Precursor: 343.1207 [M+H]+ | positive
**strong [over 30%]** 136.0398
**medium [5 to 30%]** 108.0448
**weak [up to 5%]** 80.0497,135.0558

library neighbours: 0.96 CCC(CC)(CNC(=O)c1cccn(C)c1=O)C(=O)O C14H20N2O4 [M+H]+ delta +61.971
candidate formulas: C17H15FN4O3 (+1.8 ppm), C9H19FN6O5S (+3.7 ppm), C9H19F5N4O2S (-4.3 ppm), C11H17F3N4O5 (-4.9 ppm); 76 CHNOPSFCl formulas within 10 ppm
formula: C17H15FN4O3
rdbe: 12
smiles: Cc1ccc(C(=O)NC(C)c2nc(-c3cccc(F)c3)no2)c(=O)[nH]1
instrument: Bruker timsTOF Pro 2
collision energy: 40 eV
ccs: 180.8
